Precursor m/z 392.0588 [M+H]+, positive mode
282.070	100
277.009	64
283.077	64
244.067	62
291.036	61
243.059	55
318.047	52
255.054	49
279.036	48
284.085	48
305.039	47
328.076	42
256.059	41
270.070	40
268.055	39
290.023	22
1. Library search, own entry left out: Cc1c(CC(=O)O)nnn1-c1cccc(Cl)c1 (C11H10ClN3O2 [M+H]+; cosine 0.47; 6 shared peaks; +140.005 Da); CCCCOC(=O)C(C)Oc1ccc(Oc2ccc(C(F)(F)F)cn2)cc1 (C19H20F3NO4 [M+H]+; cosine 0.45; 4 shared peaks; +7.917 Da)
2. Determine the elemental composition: C16H14ClN5O3S
3. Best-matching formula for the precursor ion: C16H15ClN5O3S+
4. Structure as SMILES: O=C(O)Cn1cc(C=C(Cl)c2nc3sc4c(c3c(=O)[nH]2)CCCC4)nn1
5. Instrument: Bruker timsTOF Pro 2
6. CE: 40 eV
7. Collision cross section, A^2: 195.2
